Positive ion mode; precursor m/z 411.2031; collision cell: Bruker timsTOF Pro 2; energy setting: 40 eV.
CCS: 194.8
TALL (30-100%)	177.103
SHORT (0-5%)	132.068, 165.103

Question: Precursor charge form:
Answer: [M+H]+
Question: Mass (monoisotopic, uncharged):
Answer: 410.1954
Question: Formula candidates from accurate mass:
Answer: C22H26N4O4 (+1.0 ppm), C11H29ClF2N8O4 (-2.5 ppm), C14H30F4N4O3S (-4.0 ppm), C17H29ClF6N2 (+8.5 ppm); 101 CHNOPSFCl formulas within 10 ppm
Question: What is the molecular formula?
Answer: C22H26N4O4
Question: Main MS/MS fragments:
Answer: 177.103 C10H13N2O+
Question: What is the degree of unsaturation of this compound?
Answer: 12
Question: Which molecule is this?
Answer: N-{[6-(morpholin-4-yl)pyridin-3-yl]methyl}-2-[3-(2-oxopyrrolidin-1-yl)phenoxy]acetamide
Question: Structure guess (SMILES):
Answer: c1(N2CCCC2=O)cccc(OCC(=O)NCc2ccc(N3CCOCC3)nc2)c1
